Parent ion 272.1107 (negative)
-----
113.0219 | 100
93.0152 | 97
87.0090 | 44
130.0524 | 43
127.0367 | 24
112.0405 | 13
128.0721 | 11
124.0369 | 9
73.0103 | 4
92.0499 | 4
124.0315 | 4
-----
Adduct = [M-H]-
Neutral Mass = 273.1176
Formula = C13H17F2NO3
Precursor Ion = C13H16F2NO3-
Fragments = 130.0524 C5H8NO3-, 128.0721 C6H10NO2-, 127.0367 C7H5F2-, 113.0219 C6H3F2-, 112.0405 C5H6NO2-, 92.0499 C6H6N-, 87.0090 C3H3O3-
Groups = carboxylic acid, alcohol, tertiary amine, benzene ring, aryl fluoride
Smiles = CCN(Cc1c(F)cccc1F)CC(C)(O)C(=O)O
Instrument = Bruker timsTOF Pro 2
Collision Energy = 40 eV
Ccs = 161.5
